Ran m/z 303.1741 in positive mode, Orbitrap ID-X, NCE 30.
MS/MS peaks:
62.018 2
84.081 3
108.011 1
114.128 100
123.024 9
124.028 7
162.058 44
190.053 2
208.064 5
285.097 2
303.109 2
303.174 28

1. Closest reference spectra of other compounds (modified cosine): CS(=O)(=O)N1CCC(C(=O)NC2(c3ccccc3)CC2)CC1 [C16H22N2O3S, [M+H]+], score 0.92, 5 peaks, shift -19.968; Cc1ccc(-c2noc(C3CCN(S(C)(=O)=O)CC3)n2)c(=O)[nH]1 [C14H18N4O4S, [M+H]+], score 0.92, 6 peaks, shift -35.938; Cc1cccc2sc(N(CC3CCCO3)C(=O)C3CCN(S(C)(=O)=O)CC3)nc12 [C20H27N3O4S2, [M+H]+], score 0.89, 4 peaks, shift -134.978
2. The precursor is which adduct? [M+H]+
3. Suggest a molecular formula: C14H26N2O3S
4. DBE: 3
5. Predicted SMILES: C1C(C)CC(C)CN1C(=O)C1CCCN(S(C)(=O)=O)C1
